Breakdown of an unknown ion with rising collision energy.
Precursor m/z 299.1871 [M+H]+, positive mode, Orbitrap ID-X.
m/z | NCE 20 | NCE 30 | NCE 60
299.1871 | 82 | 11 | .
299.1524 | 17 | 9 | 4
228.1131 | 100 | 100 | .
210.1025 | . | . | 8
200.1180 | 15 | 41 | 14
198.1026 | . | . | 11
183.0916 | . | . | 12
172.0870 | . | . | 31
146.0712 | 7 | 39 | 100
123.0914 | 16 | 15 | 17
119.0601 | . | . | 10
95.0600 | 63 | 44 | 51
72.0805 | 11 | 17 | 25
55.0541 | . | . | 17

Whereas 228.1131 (C13H14N3O+) is the most intense fragment under gentle conditions, 146.0712 (C8H8N3+) prevails under harsh ones.
FRAGMENTS: 228.1131 C13H14N3O+, 200.1180 C12H14N3+, 198.1026 C12H12N3+, 183.0916 C12H11N2+, 172.0870 C10H10N3+, 146.0712 C8H8N3+, 123.0914 C7H11N2+, 95.0600 C5H7N2+
FORMULA: C17H22N4O
SMILES: Cc1ccc(C#N)c(N2CCC(C(=O)N3CCCC3)CC2)n1
